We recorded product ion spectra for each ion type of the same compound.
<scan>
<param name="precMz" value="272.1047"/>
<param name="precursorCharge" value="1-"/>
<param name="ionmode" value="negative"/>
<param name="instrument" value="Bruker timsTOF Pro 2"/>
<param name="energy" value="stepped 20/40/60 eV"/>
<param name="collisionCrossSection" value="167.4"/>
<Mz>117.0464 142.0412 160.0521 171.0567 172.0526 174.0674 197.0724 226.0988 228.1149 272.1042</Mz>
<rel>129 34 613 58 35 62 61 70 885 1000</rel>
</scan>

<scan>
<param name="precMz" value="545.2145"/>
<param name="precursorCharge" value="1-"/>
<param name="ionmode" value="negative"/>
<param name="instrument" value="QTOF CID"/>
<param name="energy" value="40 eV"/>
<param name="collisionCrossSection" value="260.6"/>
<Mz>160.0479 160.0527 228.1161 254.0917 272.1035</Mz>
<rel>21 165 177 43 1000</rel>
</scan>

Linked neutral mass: 273.1120 from 272.1047 as [M-H]-; 273.1109 from 545.2145 as [2M-H]-
{"formula": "C14H15N3O3", "fragments": "from the [M-H]- precursor, 228.1149 C13H14N3O-; 226.0988 C13H12N3O-; 174.0674 C9H8N3O-; 160.0521 C8H6N3O-; 117.0464 C7H5N2-", "smiles": "c1cccc2c(=O)[nH]c(N3CCC(C(=O)O)CC3)nc12", "name": "1-(4-oxo-3,4-dihydroquinazolin-2-yl)piperidine-4-carboxylic acid"}
